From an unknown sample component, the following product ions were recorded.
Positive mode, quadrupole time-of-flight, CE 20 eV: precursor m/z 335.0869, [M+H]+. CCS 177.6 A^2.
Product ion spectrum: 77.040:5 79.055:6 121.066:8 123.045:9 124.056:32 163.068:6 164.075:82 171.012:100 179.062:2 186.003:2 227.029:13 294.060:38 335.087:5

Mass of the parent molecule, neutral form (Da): 334.0787. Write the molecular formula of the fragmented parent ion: C16H16FN2O3S+. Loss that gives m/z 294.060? C2H3N. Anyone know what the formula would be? C16H15FN2O3S. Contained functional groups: methoxy; aniline nitrogen; nitrile; sulfonamide; benzene ring; aryl fluoride. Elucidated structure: COc1ccccc1S(=O)(=O)N(CCC#N)c1ccc(F)cc1.
